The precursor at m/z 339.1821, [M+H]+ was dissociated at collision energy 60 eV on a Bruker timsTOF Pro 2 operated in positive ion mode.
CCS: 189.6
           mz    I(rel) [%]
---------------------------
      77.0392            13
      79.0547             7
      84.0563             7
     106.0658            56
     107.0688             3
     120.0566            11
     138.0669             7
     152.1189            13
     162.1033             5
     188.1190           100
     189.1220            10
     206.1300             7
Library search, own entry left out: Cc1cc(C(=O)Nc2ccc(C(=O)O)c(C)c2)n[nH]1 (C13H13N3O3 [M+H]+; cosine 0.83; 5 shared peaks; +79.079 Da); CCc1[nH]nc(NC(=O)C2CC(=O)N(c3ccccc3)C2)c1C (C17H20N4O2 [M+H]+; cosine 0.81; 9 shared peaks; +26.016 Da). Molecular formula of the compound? C19H22N4O2. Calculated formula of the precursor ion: C19H23N4O2+. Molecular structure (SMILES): O=C(Nc1cc(C2CCCC2)[nH]n1)C1CC(=O)N(c2ccccc2)C1.
